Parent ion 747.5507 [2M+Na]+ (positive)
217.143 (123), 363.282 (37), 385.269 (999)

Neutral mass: 362.2794. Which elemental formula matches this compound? C19H34N6O. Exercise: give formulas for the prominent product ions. 385.269 C19H34N6NaO+, 217.143 C10H18N4Na+. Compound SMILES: N(C(=O)N1CCCN(Cc2nccn2C)CC1)C1CCN(C(C)C)CC1. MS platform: Bruker timsTOF Pro 2. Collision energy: 60 eV. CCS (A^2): 275.4.
